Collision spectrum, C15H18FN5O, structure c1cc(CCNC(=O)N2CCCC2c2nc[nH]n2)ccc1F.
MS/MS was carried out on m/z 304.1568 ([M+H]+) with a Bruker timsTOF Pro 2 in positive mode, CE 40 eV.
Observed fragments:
short, up to 5%: [103.0550 / 137.0830]
medium, 5 to 30%: [78.0346 / 95.0609 [C5H7N2+] / 120.0560 [C6H6N3+] / 123.0655 [C5H7N4+] / 165.0776 [C7H9N4O+]]
tall, over 30%: [70.0409 [C2H4N3+] / 70.0660 [C4H8N+] / 122.0719 / 139.0984 [C6H11N4+]]
Ion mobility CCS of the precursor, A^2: 164.8
